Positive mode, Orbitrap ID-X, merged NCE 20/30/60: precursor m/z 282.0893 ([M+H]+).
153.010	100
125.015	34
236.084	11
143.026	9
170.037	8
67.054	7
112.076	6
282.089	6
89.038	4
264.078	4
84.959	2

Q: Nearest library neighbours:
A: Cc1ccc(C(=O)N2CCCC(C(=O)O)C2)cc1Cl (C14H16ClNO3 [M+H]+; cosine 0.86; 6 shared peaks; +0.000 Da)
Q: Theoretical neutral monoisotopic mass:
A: 281.0819
Q: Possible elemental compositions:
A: C14H16ClNO3 (+0.5 ppm), C13H8FN7 (-1.8 ppm), C10H17FNO5P (-2.9 ppm), C12H12FN3O4 (+3.0 ppm), C10H17F2N3S2 (-4.2 ppm); 17 CHNOPSFCl formulas within 5 ppm
Q: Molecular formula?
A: C14H16ClNO3
Q: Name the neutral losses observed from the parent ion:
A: H2O (water) to 264.078, CH2O2 (formic acid (or H2O + CO)) to 236.084
Q: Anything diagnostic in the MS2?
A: 125.015 = chlorobenzyl
Q: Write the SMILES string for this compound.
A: Cc1ccc(C(=O)NC2CCC(C(=O)O)C2)cc1Cl
